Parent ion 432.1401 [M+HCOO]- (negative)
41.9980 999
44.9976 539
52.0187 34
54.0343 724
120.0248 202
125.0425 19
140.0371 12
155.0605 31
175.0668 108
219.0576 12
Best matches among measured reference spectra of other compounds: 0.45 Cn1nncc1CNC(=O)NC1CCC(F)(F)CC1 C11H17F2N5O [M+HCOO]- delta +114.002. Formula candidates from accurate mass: C20H22FN3O2S (+0.6 ppm), C17H26ClF4NS (+2.2 ppm), C13H25ClF2N5O2P (+4.3 ppm), C14H24ClF6NO2 (+5.0 ppm); 54 CHNOPSFCl formulas within 5 ppm. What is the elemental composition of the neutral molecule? C20H22FN3O2S. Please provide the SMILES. Cn1nc(-c2ccc(F)cc2)cc1C(=O)NCCC(CCO)c1cccs1. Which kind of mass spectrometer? Orbitrap ID-X. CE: 60% (normalized).
